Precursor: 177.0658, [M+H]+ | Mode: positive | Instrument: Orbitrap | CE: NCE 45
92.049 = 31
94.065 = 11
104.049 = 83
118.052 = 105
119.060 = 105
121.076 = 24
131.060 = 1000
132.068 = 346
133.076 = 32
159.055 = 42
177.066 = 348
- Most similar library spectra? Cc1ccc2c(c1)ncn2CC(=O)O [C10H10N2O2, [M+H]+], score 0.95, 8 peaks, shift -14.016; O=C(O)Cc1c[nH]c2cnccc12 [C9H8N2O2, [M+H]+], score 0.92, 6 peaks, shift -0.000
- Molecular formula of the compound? C9H8N2O2
- Assigned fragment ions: 159.055 C9H7N2O+, 132.068 C8H8N2+, 131.060 C8H7N2+, 119.060 C7H7N2+, 118.052 C7H6N2+
- Please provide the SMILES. O=C(O)Cn1cnc2ccccc21
